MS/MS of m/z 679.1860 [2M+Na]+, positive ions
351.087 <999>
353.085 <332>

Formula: C18H17ClN2O2
Instrument: Bruker timsTOF Pro 2
Collision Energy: 40 eV
Ccs: 257.6
